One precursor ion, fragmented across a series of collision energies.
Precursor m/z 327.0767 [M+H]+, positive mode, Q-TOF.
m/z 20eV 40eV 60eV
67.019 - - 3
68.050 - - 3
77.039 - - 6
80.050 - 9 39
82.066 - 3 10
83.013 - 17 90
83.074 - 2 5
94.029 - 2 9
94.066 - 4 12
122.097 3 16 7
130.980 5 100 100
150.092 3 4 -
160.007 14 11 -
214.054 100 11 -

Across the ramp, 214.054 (C9H12NO3S+) is the base peak at the low end and 130.980 (C4H3O3S+) at the high end.
Q: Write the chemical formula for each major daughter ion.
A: 214.054 C9H12NO3S+, 160.007 C5H6NO3S+, 130.980 C4H3O3S+, 80.050 C5H6N+
Q: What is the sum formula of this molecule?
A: C12H14N4O5S
Q: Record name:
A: 1-[1-(furan-2-sulfonyl)piperidin-3-yl]-1H-1,2,3-triazole-4-carboxylic acid
Q: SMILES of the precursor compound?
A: O=C(O)c1cn(C2CCCN(S(=O)(=O)c3ccco3)C2)nn1
